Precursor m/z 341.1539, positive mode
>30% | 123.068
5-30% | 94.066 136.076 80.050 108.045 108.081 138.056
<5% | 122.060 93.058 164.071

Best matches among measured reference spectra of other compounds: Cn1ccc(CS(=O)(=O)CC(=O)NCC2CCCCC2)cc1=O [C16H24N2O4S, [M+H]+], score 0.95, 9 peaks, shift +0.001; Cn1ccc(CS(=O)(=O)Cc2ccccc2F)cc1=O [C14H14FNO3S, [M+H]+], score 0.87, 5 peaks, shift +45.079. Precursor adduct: [M+H]+. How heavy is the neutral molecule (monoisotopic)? 340.1457. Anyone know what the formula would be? C16H24N2O4S. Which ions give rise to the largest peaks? 136.076 C8H10NO+, 123.068 C7H9NO+, 122.060 C7H8NO+, 108.081 C7H10N+, 108.045 C6H6NO+, 94.066 C6H8N+, 80.050 C5H6N+. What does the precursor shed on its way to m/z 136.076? C8H15NO3S. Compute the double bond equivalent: 6. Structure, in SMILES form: CN(C(=O)CS(=O)(=O)Cc1ccn(C)c(=O)c1)C1CCCCC1. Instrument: Bruker timsTOF Pro 2. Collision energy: 60 eV. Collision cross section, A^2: 185.3.
